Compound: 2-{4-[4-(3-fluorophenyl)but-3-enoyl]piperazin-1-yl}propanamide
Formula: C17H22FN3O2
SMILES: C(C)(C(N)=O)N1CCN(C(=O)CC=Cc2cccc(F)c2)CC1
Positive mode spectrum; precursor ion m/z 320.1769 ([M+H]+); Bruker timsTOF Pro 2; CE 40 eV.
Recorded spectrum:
+++ above 30% of base peak | 113.108; 135.061
++ 5-30% | 70.065; 84.081; 98.083; 115.054; 158.129; 206.098; 232.114; 275.157
+ below 5% | 109.044; 133.044
CCS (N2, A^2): 178.8
